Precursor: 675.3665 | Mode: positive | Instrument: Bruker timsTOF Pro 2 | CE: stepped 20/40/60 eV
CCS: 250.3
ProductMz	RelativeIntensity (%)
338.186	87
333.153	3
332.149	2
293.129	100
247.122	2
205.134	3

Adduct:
[2M+H]+
MolecularFormula:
C20H23N3O2
Which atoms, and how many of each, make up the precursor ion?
C40H47N6O4+
Structure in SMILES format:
Cc1ccc(C(=O)N(C)C)cc1NC1CCN(c2ccccc2)C1=O
